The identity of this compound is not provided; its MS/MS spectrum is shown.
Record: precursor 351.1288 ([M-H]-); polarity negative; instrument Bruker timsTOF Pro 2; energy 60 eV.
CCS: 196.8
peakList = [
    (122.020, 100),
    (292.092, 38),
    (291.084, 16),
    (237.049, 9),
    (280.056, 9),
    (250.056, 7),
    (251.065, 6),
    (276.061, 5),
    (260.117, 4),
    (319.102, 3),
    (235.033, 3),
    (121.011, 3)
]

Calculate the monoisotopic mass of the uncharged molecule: 352.1358. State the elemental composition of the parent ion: C19H19N4OS-. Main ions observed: 319.102 C18H15N4S-, 237.049 C14H9N2S-, 122.020 C7H6S-. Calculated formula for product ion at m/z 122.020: C7H6S-. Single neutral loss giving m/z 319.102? CH4O. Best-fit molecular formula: C19H20N4OS. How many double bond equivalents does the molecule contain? 12. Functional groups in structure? amide; thioether; benzene ring; pyridine; pyrazole. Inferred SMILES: CSc1ccc(C)c(C(=O)Nc2ccc(-n3nc(C)cc3C)nc2)c1. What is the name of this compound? N-[6-(3,5-dimethyl-1H-pyrazol-1-yl)pyridin-3-yl]-2-methyl-5-(methylsulfanyl)benzamide.
